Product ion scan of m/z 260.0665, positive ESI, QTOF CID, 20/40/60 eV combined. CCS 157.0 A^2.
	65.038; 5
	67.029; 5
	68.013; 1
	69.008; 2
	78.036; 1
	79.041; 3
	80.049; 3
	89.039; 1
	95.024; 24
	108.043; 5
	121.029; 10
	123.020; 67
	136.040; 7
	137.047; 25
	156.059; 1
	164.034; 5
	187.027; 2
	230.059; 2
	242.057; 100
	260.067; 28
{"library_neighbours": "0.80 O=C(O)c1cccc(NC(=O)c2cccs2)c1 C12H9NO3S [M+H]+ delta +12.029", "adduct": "[M+H]+", "neutral_mass": "259.0593", "formula": "C12H9N3O4", "precursor_ion": "C12H10N3O4+", "fragments": "242.057 C12H8N3O3+, 137.047 C7H7NO2+, 123.020 C5H3N2O2+", "smiles": "O=C(Nc1ccc2c(c1)OCO2)c1ccc(=O)[nH]n1"}
